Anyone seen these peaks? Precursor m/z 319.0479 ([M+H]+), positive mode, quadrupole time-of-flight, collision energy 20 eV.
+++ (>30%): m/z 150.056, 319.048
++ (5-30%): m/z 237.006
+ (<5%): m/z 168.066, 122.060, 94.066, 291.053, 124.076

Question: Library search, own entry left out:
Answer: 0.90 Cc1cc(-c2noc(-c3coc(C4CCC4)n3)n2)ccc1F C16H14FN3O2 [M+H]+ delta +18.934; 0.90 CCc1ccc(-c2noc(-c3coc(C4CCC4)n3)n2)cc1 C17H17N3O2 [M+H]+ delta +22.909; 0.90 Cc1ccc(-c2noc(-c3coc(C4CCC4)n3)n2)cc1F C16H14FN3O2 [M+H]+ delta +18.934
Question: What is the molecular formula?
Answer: C11H9F3N4O2S
Question: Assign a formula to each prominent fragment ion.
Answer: 237.006 C6H4F3N4OS+; 150.056 C8H8NO2+
Question: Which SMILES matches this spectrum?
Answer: O=C(Nc1nnc(C(F)(F)F)s1)c1coc(CC2CC2)n1
